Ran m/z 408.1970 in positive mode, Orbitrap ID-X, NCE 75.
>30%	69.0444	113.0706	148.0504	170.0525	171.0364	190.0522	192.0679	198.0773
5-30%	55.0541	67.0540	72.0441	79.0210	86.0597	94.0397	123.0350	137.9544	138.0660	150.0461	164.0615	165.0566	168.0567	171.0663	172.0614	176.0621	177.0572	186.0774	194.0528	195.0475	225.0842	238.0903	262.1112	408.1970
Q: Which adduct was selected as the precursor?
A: [M+H]+
Q: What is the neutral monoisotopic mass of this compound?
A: 407.1881
Q: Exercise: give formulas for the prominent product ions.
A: 198.0773 C10H8N5+, 186.0774 C9H8N5+, 148.0504 C7H6N3O+, 72.0441 C3H6NO+, 67.0540 C5H7+, 55.0541 C4H7+
Q: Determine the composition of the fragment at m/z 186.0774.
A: C9H8N5+
Q: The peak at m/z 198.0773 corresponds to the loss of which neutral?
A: C8H16F2N2O2
Q: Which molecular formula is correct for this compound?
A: C18H23F2N7O2
Q: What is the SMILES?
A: c1(C(F)F)cc(N)ncc1-c1nc(N2CCOCC2)nc(N2CCOCC2C)n1
